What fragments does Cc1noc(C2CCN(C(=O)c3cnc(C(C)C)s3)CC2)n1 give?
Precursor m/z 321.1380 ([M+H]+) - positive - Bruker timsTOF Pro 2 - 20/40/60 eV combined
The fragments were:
peak;mz;Rel. Int.;assignment
1;82.066;3;C5H8N+
2;83.025;13;C3H3N2O+
3;83.991;16;C3H2NS+
4;126.038;65;C6H8NS+
5;154.033;100;C7H8NOS+
6;194.093;4;C9H12N3O2+
7;237.106;2;C12H17N2OS+
8;321.139;94;C15H21N4O2S+
Collision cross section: 182.2
